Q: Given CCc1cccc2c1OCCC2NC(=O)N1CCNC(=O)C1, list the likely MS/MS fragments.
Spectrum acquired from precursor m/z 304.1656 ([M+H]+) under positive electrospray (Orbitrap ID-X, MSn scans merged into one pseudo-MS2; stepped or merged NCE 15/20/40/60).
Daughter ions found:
BIG PEAKS: 105.070, 161.096
MID-SIZE PEAKS: 79.054, 91.054, 95.049, 99.055, 103.054, 131.049, 132.057, 133.065, 133.101, 144.077
